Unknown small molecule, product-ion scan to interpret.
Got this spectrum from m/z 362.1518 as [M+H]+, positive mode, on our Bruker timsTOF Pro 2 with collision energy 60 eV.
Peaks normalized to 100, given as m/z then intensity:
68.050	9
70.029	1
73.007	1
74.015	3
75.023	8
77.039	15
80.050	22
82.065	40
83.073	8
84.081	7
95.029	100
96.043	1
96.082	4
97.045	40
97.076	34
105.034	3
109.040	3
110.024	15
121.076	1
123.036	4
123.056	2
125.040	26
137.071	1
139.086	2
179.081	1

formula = C18H20FN3O4
smiles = Cc1cc(C(=O)NC2CCN(C(=O)COc3ccc(F)cc3)CC2)no1
